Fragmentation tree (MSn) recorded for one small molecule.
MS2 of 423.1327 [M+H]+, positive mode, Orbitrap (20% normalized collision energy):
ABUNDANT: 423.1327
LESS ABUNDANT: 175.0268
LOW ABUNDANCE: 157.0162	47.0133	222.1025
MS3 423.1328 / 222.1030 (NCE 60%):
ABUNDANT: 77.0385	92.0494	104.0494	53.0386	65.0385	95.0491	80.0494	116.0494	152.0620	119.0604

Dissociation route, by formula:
C21H20ClN6O2+, minus C7H8ClN3O2 gives C14H12N3+
FORMULA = C21H19ClN6O2
SMILES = CCn1cc(Cl)c(C(=O)N2CCc3c(nc4cc(-c5ccccc5)[nH]n4c3=O)C2)n1
